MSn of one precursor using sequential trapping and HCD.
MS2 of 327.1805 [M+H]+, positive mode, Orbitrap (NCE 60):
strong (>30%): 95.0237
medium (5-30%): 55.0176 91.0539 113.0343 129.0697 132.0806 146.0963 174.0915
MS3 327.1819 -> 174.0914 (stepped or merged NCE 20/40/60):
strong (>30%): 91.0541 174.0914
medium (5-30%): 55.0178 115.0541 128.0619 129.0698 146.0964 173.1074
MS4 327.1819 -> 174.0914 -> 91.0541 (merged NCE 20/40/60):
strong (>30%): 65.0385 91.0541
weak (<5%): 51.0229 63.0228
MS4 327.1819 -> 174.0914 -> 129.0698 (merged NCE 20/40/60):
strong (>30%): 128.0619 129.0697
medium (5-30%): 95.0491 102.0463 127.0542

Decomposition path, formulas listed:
C18H23N4O2+ -(C7H11N3O)-> C11H12NO+ -(C4H5NO)-> C7H7+
C18H23N4O2+ -(C7H11N3O)-> C11H12NO+ -(CH3NO)-> C10H9+
Question: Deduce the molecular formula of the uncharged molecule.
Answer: C18H22N4O2
Question: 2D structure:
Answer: CC(C)n1nccc1C(=O)NC1CCC(=O)NC1c1ccccc1
